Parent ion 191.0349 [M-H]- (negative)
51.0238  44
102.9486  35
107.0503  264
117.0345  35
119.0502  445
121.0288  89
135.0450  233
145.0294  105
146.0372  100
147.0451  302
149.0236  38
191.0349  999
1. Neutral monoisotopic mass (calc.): 192.0423
2. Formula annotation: C10H8O4
3. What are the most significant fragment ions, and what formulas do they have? 147.0451 C9H7O2-; 146.0372 C9H6O2-; 145.0294 C9H5O2-; 135.0450 C8H7O2-; 119.0502 C8H7O-
4. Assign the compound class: Phenylpropanoids and polyketides > Coumarins and derivatives
5. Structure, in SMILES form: Cc1cc(=O)oc2c(O)c(O)ccc12
6. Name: 4-Methyldaphnetin
7. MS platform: Orbitrap ID-X, MSn scans merged into one pseudo-MS2
8. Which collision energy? NCE 20/40/45/60 merged
